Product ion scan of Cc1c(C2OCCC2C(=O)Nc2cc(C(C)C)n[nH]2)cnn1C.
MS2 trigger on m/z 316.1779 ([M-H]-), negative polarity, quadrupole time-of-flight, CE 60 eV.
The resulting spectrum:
over 30%: 124.0881,134.0358,135.0430,150.0670
5 to 30%: 108.0559
up to 5%: 117.0448
